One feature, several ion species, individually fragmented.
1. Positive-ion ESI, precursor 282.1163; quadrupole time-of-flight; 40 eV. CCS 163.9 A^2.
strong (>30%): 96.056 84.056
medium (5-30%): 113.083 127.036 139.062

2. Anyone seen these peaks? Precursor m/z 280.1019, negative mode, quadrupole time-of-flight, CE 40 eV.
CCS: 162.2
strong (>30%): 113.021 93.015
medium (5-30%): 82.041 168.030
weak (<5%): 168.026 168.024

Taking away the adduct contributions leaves 281.1090 from 282.1163 as [M+H]+; 281.1092 from 280.1019 as [M-H]-.
1. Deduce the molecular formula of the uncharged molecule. C12H13F2N5O
2. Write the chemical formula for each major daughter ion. from the [M-H]- precursor, 113.021 C6H3F2-, 82.041 C3H4N3-
3. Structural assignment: Cn1ncnc1CNC(=O)NCc1cc(F)cc(F)c1
4. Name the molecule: 1-[(3,5-difluorophenyl)methyl]-3-[(1-methyl-1H-1,2,4-triazol-5-yl)methyl]urea
